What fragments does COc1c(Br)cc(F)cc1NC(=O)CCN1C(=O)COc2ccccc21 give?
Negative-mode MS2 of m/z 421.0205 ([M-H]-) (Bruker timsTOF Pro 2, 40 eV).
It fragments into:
[118.0304,7] = C7H4NO-, [120.0460,25] = C7H6NO-, [148.0405,100] = C8H6NO2-, [229.9259,14] = C7H2BrFNO2-, [257.9560,3]
CCS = 184.7
